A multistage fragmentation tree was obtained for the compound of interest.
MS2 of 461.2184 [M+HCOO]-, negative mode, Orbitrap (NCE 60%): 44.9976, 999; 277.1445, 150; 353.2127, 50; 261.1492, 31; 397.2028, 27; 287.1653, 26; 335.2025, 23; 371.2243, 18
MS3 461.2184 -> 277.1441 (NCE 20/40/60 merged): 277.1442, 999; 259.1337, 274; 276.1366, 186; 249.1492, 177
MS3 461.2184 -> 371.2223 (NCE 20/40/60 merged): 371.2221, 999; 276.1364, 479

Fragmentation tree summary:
C25H33O8- -(C9H12O4)-> C16H21O4-
C25H33O8- -(C2H2O4)-> C23H31O4-
FORMULA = C24H32O6
CLASS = Steroids and steroid derivatives
NP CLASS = Terpenoids / Steroids
SMILES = CC12CCC(O)CC1CCC1C2C(=O)C(O)C2(C)C(c3ccc(=O)oc3)CCC12O
